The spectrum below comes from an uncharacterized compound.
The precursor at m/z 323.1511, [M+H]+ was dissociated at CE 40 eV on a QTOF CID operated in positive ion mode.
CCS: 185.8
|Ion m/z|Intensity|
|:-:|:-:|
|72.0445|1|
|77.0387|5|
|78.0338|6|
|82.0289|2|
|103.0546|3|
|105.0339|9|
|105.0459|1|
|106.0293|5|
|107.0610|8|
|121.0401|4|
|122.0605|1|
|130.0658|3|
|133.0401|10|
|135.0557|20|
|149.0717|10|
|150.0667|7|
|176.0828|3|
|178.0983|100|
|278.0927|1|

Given [M+H]+, one obtains M = 323.1511 - 1.0073 = 322.1438 Da.
The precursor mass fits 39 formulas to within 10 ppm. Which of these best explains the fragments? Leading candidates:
C15H19FN4O3 -0.9 ppm, 99%
C18H18N4O2 +2.6 ppm, 99%
C11H15FN10O +7.4 ppm, 99%
C15H22N4O2S -7.8 ppm, 99%
Result: C18H18N4O2 (+2.6 ppm, RDBE 12). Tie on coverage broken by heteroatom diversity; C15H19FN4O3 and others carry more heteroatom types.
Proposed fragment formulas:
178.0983 C9H12N3O+, loss of C9H7NO
150.0667 C7H8N3O+, loss of C11H11NO
149.0717 C8H9N2O+, loss of C10H10N2O
135.0557 C7H7N2O+, loss of C11H12N2O
133.0401 C7H5N2O+, loss of C11H14N2O
107.0610 C6H7N2+, loss of C12H12N2O2
106.0293 C6H4NO+, loss of C12H15N3O
78.0338 C5H4N+, loss of C13H15N3O2
77.0387 C6H5+, loss of C12H14N4O2; phenyl
Fragment-to-structure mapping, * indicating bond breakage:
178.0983 *CNc1ccc(C(=O)NCC)cn1
149.0717 *c1ccc(C(=O)NCC)cn1
107.0610 *CNc1ccc(*)cn1
106.0293 *C(=O)c1ccc(*)nc1
Result: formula C18H18N4O2, SMILES CCNC(=O)c1ccc(NCc2cc(-c3ccccc3)on2)nc1
